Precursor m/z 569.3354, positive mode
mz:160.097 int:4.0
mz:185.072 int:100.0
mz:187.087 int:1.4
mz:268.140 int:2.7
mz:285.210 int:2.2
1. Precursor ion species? [2M+H]+
2. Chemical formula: C16H20N4O
3. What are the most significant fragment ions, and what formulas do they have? 185.072 C11H9N2O+
4. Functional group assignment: amide, primary amine, benzene ring, piperidine, pyrazole
5. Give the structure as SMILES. Cc1ccccc1-n1cc(C(=O)N2CCC(N)CC2)cn1
6. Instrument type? Bruker timsTOF Pro 2
7. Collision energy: 60 eV
8. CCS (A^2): 241.4
